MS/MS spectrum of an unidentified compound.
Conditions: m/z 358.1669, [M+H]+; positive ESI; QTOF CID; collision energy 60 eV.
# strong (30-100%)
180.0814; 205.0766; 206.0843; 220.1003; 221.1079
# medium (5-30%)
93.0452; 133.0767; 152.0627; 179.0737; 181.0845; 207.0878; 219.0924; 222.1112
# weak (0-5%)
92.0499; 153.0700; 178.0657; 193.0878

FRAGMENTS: 221.1079 C15H13N2+; 220.1003 C15H12N2+; 219.0924 C15H11N2+; 206.0843 C14H10N2+; 205.0766 C14H9N2+; 133.0767 C8H9N2+; 93.0452 C5H5N2+
FORMULA: C21H19N5O
GROUPS: amide, benzene ring, imidazole, pyrimidine
SMILES: Cc1nccc(C(=O)NC(c2ccccc2)c2nc3ccccc3n2C)n1
